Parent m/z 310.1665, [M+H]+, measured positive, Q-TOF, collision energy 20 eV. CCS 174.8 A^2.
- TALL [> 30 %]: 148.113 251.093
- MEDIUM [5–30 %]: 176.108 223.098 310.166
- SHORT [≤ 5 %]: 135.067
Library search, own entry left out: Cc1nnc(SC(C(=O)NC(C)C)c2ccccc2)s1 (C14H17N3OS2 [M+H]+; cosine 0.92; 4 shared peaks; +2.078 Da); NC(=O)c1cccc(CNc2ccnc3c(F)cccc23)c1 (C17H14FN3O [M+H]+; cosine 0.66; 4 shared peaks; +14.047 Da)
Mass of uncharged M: 309.1590
Identify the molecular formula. C17H19N5O
SMILES: CCN(C)C(C(=O)Nc1ccnc2ccnn12)c1ccccc1
